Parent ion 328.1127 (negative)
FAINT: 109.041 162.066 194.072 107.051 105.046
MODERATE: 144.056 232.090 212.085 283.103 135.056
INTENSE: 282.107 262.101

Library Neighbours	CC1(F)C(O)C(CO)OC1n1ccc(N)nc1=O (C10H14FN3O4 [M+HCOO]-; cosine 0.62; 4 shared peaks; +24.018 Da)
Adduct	[M+HCOO]-
Formula	C13H15F2N3O2
Fragments	282.107 C13H14F2N3O2-, 162.066 C8H8N3O-, 144.056 C8H6N3-, 135.056 C7H7N2O-
Smiles	OCC1CC(F)(F)CN1Cc1ccc(-c2ccn[nH]2)o1
Instrument	Bruker timsTOF Pro 2
Collision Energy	stepped 20/40/60 eV
Ccs	168.7
